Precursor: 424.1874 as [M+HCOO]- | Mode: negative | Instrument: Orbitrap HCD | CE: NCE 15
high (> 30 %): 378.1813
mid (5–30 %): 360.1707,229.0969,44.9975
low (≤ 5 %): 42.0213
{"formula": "C22H25N3O3", "neutral_losses": "CH2O2 (formic acid from the adduct) to 378.1813", "smiles": "O=C(NCc1cccc(NC(=O)C2CCC2)c1)NC1c2ccccc2CC1O", "name": "N-[3-({[(2-hydroxy-2,3-dihydro-1H-inden-1-yl)carbamoyl]amino}methyl)phenyl]cyclobutanecarboxamide"}
